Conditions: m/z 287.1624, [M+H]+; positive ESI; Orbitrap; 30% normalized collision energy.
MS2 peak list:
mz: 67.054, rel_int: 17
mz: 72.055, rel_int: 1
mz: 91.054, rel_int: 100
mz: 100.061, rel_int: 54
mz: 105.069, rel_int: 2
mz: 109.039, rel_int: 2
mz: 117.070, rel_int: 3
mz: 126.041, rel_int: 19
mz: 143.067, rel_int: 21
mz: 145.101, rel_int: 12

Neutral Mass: 286.1542
Fragments: 143.067 C3H7N6O+, 126.041 C3H4N5O+, 100.061 C2H6N5+, 91.054 C7H7+, 67.054 C5H7+
Formula: C14H18N6O
Rdbe: 9
Smiles: Cn1nnc(NC(=O)NCC2CC(c3ccccc3)C2)n1
